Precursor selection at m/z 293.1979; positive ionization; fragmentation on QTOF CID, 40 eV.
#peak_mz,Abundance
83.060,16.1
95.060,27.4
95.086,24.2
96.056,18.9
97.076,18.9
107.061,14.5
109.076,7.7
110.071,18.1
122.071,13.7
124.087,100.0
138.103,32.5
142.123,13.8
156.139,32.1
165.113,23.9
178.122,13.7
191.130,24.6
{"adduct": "[M+H]+", "formula": "C15H24N4O2", "smiles": "C1CN(CC2CCC(C)(C)O2)CC(=O)N1c1cnn(C)c1"}
